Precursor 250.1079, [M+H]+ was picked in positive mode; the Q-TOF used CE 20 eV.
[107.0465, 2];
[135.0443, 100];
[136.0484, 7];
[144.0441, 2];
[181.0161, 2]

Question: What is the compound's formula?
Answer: C13H15NO4
Question: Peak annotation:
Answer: 135.0443 C8H7O2+
Question: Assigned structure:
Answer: COc1ccc(C(=O)N(CC(=O)O)C2CC2)cc1
